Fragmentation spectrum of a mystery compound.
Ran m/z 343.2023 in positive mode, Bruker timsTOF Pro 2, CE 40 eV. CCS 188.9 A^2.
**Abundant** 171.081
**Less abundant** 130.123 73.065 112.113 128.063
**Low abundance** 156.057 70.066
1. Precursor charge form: [M+H]+
2. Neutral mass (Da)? 342.1943
3. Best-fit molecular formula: C20H26N2O3
4. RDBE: 9
5. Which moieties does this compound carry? alcohol, methoxy, urea, benzene ring
6. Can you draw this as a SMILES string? COc1ccc2cc(CNC(=O)N(CCCCO)C3CC3)ccc2c1
